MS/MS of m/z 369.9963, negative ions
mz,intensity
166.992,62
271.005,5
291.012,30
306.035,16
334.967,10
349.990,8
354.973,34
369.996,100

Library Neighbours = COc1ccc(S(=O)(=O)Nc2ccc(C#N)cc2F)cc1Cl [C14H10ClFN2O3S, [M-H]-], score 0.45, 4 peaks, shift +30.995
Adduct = [M-H]-
Formula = C13H7F6NO3S
Fragments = 354.973 C12H3F6NO3S-; 349.990 C13H5F5NO3S-; 334.967 C12H2F5NO3S-
Name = Batabulin
Smiles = COc1ccc(NS(=O)(=O)c2c(F)c(F)c(F)c(F)c2F)cc1F
Instrument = Orbitrap ID-X
Collision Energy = NCE 20%
